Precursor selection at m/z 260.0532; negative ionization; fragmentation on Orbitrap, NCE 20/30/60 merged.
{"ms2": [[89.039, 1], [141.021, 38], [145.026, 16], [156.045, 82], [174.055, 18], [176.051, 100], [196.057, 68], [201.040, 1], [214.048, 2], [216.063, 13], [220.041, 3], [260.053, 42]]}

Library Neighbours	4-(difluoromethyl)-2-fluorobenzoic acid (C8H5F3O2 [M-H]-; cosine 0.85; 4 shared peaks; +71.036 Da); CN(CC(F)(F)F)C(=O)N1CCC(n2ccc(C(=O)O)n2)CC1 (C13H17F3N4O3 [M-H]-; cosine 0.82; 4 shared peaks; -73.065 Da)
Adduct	[M-H]-
Neutral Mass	261.0613
Formula	C11H10F3NO3
Rdbe	6
Name	2-{N-methyl-1-[3-(trifluoromethyl)phenyl]formamido}acetic acid
Smiles	CN(CC(=O)O)C(=O)c1cccc(C(F)(F)F)c1
